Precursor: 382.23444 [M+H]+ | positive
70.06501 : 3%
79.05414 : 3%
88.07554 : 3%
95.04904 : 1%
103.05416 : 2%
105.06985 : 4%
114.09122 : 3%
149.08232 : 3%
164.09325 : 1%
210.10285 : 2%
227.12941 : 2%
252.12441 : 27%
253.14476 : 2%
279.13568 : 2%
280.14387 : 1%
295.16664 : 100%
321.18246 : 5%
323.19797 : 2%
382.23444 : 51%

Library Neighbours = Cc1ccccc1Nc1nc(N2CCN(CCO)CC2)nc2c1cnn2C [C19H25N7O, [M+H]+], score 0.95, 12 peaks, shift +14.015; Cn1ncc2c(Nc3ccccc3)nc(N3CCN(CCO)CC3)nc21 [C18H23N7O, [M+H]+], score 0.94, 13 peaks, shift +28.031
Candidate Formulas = C20H35N3S2 (-0.2 ppm), C20H27N7O (-1.4 ppm), C22H30F3NO (-2.1 ppm), C17H33F2N3O2S (+2.6 ppm), C18H36ClNO5 (-2.7 ppm); 19 CHNOPSFCl formulas within 5 ppm
Formula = C20H27N7O
Precursor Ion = C20H28N7O+
Fragments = 321.18246 C18H21N6+; 295.16664 C16H19N6+; 252.12441 C14H14N5+; 105.06985 C8H9+; 79.05414 C6H7+
Smiles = Cc1ccc(Nc2nc(N3CCN(CCO)CC3)nc3c2cnn3C)cc1C
Instrument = Orbitrap ID-X, MSn scans merged into one pseudo-MS2
Collision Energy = stepped or merged NCE 20/40/45/60
